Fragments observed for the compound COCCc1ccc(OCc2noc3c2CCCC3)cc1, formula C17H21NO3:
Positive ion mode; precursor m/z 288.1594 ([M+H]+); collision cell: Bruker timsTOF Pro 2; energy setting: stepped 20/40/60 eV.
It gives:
# mass/charge	Abund	ion
77.039	10	C6H5+
79.054	12	C6H7+
80.052	4	C5H6N+
81.070	6	C6H9+
91.055	6	C7H7+
93.058	3	C6H7N+
103.055	2	C8H7+
105.070	6	C8H9+
108.081	3	C7H10N+
133.065	15	C9H9O+
136.076	24	C8H10NO+
146.061	3	C9H8NO+
160.077	2	C10H10NO+
211.114	2
228.139	9	C15H18NO+
238.124	3	C16H16NO+
256.134	100	C16H18NO2+
288.160	3	C17H22NO3+
Collision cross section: 176.3
